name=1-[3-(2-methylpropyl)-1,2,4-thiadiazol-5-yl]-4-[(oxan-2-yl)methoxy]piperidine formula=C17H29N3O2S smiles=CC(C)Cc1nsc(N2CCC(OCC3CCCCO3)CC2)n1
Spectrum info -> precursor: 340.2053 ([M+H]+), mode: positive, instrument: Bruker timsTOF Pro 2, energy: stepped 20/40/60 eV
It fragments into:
strong (>30%): 170.0751 224.1220 340.2059
medium (5-30%): 109.0764 114.0376 116.0533 141.0485
weak (<5%): 87.0018
CCS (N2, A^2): 183.1
